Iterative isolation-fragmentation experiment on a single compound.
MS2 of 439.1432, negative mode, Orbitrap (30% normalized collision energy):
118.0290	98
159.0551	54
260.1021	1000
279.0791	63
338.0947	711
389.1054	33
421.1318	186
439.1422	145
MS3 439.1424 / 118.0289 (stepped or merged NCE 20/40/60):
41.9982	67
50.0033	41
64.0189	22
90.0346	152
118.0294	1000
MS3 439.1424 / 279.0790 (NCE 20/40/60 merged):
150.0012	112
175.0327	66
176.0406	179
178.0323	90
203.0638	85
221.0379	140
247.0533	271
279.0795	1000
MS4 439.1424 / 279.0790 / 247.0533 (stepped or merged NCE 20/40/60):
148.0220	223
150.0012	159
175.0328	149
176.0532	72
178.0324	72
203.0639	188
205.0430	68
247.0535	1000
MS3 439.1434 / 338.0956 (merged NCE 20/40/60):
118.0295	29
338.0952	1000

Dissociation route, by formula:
C22H23N4O4S-, minus C4H7NO2 gives C18H16N3O2S-
{"adduct": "[M-H]-", "formula": "C22H24N4O4S", "smiles": "C1CCc2c(sc(NC(=O)c3cc(-c4ccccc4O)n[nH]3)c2C(=O)NCCOC)C1"}
